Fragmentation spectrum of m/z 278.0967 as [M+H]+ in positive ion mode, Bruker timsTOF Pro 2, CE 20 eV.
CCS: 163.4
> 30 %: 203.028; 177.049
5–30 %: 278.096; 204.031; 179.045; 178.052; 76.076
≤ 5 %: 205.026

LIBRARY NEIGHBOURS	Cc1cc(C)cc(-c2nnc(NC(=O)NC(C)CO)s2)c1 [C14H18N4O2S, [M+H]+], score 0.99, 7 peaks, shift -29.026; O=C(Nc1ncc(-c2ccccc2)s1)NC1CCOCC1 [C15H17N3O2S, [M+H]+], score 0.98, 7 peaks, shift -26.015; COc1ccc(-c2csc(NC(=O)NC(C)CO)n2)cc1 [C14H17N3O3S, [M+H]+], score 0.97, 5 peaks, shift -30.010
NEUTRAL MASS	277.0885
FORMULA	C13H15N3O2S
FRAGMENTS	203.028 C10H7N2OS+; 177.049 C9H9N2S+; 76.076 C3H10NO+
SMILES	CC(CO)NC(=O)Nc1ncc(-c2ccccc2)s1
